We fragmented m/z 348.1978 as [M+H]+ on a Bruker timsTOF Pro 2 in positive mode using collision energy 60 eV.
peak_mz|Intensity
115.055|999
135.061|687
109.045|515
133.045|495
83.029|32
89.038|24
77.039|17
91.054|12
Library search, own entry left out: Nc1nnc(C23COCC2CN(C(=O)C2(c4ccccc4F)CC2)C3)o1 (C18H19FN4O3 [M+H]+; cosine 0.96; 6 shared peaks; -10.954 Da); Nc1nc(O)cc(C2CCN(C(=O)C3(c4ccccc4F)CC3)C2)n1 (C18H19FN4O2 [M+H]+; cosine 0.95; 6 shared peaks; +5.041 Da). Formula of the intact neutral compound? C20H26FNO3. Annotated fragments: 135.061 C9H8F+; 133.045 C9H6F+; 115.055 C9H7+; 109.045 C7H6F+. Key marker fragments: 109.045 = fluorobenzyl. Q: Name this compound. 3-ethoxy-7-[1-(2-fluorophenyl)cyclopropanecarbonyl]-7-azaspiro[3.5]nonan-1-ol. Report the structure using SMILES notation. CCOC1CC(O)C12CCN(C(=O)C1(c3ccccc3F)CC1)CC2.
